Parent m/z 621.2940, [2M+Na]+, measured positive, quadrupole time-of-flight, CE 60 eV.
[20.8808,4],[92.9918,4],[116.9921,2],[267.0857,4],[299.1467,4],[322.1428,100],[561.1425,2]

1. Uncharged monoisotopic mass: 299.1521
2. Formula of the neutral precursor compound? C18H21NO3
